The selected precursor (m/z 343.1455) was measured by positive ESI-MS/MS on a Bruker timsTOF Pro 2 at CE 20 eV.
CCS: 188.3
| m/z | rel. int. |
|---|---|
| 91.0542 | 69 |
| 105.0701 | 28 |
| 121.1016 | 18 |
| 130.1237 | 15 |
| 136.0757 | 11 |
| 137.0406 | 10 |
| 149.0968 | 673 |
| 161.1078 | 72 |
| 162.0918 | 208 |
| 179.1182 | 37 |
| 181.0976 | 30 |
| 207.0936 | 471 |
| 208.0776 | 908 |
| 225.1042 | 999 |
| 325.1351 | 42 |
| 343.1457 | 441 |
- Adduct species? [M+H]+
- Precursor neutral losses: H2O (water) to 325.1351
- State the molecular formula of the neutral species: C19H19FN2O3
- Proposed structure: c1cc(F)cc2c1OC(C(=O)NCCNC(=O)Cc1ccccc1)C2
- Structure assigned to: N-{2-[(5-fluoro-2,3-dihydro-1-benzofuran-2-yl)formamido]ethyl}-2-phenylacetamide
